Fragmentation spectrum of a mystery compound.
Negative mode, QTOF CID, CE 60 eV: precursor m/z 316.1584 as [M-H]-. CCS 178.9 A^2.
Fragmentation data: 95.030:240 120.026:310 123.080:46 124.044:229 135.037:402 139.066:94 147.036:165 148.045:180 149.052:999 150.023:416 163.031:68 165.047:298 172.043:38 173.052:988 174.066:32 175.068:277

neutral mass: 317.1652
fragments: 175.068 C10H8FN2-, 173.052 C10H6FN2-, 165.047 C8H6FN2O-, 149.052 C8H6FN2-, 148.045 C8H5FN2-, 135.037 C7H4FN2-, 120.026 C7H3FN-, 95.030 C6H4F-
formula: C16H20FN5O
groups: lactam; aniline nitrogen; benzene ring; aryl fluoride
smiles: CC(C)c1nc(CN2CCC(=O)N(C)c3cc(F)ccc32)n[nH]1
